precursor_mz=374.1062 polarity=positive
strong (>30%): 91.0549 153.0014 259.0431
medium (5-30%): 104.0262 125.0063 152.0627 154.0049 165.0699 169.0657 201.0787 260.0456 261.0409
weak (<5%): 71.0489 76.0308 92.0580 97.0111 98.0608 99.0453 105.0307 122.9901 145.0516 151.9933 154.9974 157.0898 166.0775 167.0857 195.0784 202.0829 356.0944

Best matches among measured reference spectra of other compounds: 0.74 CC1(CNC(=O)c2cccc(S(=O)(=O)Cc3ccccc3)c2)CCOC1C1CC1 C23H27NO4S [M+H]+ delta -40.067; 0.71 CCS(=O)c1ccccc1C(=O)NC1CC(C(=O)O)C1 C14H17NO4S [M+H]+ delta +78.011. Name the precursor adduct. [M+H]+. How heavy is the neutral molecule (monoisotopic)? 373.0984. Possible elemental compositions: C11H21ClFN5O4S (+0.6 ppm), C19H19NO5S (+1.4 ppm), C12H19F4N5S2 (-7.7 ppm), C14H23ClF2NO4P (-8.6 ppm); 114 CHNOPSFCl formulas within 10 ppm. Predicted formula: C19H19NO5S. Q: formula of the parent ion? C19H20NO5S+. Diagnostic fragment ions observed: 91.0549 = benzyl/tropylium. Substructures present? carboxylic acid, amide, sulfone, benzene ring. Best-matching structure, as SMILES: O=C(NC1CC(C(=O)O)C1)c1cccc(S(=O)(=O)Cc2ccccc2)c1. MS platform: Bruker timsTOF Pro 2. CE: 40 eV. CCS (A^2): 186.0.
